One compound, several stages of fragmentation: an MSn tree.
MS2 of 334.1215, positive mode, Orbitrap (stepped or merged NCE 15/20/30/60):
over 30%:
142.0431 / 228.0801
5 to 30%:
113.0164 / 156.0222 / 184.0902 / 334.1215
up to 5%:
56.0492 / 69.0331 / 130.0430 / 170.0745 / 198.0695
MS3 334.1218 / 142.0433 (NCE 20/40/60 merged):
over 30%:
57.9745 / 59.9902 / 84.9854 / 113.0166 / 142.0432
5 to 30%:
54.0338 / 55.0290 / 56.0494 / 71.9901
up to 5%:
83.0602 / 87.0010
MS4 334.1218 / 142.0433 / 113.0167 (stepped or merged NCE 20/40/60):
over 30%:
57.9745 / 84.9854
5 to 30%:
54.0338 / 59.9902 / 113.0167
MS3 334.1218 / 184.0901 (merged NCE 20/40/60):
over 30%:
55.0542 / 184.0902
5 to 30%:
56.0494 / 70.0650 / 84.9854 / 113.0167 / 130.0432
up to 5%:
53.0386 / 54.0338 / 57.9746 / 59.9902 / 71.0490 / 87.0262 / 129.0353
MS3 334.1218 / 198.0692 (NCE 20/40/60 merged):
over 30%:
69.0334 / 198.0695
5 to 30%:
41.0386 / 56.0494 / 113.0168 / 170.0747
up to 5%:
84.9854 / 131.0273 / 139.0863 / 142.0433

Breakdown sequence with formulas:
C16H20N3O3S+, minus C11H12O3 gives C5H8N3S+, minus CH3N gives C4H5N2S+
C16H20N3O3S+, minus C8H6O3 gives C8H14N3S+
C16H20N3O3S+, minus C8H8O2 gives C8H12N3OS+
{"adduct": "[M+H]+", "formula": "C16H19N3O3S", "smiles": "CCc1nnc(NC(=O)C2(C)COC(c3ccccc3)OC2)s1"}
